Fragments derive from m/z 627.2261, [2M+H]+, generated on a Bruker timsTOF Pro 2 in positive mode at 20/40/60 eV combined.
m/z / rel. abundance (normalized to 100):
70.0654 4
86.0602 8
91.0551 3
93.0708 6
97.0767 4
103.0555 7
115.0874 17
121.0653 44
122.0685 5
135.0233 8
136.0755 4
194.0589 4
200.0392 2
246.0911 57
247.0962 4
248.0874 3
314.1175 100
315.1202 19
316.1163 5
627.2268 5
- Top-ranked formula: C13H19N3O4S
- Can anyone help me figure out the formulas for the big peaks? 121.0653 C8H9O+; 115.0874 C5H11N2O+; 103.0555 C8H7+; 93.0708 C7H9+; 86.0602 C4H8NO+
- Identify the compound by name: 1-{[2-(furan-2-yl)pyrrolidin-1-yl]sulfonyl}-1,4-diazepan-5-one
- Deduced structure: O=C1CCN(S(=O)(=O)N2CCCC2c2ccco2)CCN1
